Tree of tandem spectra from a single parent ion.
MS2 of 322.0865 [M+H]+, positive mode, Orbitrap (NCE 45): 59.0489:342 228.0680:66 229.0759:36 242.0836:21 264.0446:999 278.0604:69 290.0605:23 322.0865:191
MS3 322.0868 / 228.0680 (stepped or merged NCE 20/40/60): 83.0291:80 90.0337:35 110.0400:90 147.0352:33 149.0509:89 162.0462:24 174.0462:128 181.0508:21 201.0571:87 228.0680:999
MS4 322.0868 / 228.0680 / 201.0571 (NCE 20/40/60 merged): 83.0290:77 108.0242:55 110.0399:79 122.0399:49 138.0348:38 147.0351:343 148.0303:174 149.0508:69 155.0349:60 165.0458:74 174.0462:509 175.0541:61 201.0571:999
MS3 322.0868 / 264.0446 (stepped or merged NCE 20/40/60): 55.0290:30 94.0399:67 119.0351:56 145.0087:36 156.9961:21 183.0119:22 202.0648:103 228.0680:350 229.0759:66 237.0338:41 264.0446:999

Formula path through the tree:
C14H14ClFN5O+, minus C3H7ClO gives C11H7FN5+, minus CHN gives C10H6FN4+
C14H14ClFN5O+, minus C3H6O gives C11H8ClFN5+
Question: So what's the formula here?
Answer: C14H13ClFN5O
Question: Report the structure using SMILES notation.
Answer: c1nc2c(Nc3ccc(Cl)c(F)c3)ncnc2n1CCOC
